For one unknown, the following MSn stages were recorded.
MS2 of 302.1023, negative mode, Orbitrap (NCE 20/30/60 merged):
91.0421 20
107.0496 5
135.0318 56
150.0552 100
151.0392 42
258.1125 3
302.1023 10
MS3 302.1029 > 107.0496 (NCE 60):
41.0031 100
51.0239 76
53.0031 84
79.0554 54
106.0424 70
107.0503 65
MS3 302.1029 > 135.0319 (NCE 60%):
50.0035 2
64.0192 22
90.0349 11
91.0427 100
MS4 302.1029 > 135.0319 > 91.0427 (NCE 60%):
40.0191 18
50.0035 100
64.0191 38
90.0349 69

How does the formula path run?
C16H16NO5- -(C9H9NO4)-> C7H7O-
C16H16NO5- -(C9H11O3)-> C7H5NO2- -(CO2)-> C6H5N-
Adduct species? [M-H]-
Which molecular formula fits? C16H17NO5
Best-matching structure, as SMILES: COC(=O)c1ccc(NC(=O)C2CC=CCC2C(=O)O)cc1
